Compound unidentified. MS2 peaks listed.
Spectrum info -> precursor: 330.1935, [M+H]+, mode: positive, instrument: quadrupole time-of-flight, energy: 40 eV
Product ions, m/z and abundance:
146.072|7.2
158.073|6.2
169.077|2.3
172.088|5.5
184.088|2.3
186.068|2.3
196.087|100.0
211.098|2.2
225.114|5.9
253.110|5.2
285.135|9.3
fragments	285.135 C15H17N4O2+, 253.110 C14H13N4O+, 225.114 C13H13N4+, 196.087 C12H10N3+, 172.088 C10H10N3+, 158.073 C9H8N3+, 146.072 C8H8N3+
formula	C17H23N5O2
rdbe	9
groups	amide; methoxy; tertiary amine; pyridine; pyrrolidine; imidazole
smiles	COC1CC(c2nc(-c3cccnc3)c[nH]2)N(C(=O)CN(C)C)C1
